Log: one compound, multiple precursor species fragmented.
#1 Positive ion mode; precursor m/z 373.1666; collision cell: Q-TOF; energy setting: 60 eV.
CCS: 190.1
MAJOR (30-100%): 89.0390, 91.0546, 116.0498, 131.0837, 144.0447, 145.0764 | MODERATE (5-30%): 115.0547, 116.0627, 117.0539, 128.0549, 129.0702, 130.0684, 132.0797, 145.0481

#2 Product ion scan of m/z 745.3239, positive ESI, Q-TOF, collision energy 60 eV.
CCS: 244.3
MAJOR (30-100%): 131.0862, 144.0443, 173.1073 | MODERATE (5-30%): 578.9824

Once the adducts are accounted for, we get 372.1593 from 373.1666 as [M+H]+, 372.1583 from 745.3239 as [2M+H]+.
Formula	C22H20N4O2
Fragments	from the [2M+H]+ precursor, 173.1073 C11H13N2+; 144.0443 C9H6NO+; 131.0862 C10H11+
Smiles	O=C(NCc1nc(C2CCCc3ccccc32)no1)c1cc2ccccc2[nH]1
Name	N-{[3-(1,2,3,4-tetrahydronaphthalen-1-yl)-1,2,4-oxadiazol-5-yl]methyl}-1H-indole-2-carboxamide
